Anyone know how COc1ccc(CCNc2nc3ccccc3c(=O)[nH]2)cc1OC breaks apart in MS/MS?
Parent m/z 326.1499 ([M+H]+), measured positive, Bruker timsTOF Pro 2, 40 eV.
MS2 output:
BEGIN PEAKS
m/z=103.055; i=8; annotation=C8H7+
m/z=105.071; i=22; annotation=C8H9+
m/z=107.050; i=6; annotation=C7H7O+
m/z=121.066; i=10; annotation=C8H9O+
m/z=133.066; i=18; annotation=C9H9O+
m/z=134.073; i=22; annotation=C7H8N3+
m/z=135.045; i=16; annotation=C8H7O2+
m/z=135.081; i=10; annotation=C9H11O+
m/z=150.068; i=84
m/z=165.092; i=100; annotation=C10H13O2+
END PEAKS
CCS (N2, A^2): 168.7
